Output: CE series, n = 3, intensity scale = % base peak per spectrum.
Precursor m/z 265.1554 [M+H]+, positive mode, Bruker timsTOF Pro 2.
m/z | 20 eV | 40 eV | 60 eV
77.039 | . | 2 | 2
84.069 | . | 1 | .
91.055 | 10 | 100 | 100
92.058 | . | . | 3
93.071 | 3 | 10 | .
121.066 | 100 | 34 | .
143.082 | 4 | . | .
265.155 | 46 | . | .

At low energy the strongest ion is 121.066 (C8H9O+), but at high energy 91.055 (C7H7+) outgrows it.
FRAGMENTS: 121.066 C8H9O+; 91.055 C7H7+
FORMULA: C14H20N2O3
SMILES: COc1ccccc1CN1CCN(CC(=O)O)CC1
